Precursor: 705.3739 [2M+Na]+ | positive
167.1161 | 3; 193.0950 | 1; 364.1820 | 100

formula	C17H25F2N3O2
rdbe	6
smiles	CCC(NC(=O)NC(C)CC(=O)NC(C)C)c1cc(F)ccc1F
instrument	Bruker timsTOF Pro 2
collision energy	20/40/60 eV combined
ccs	260.1
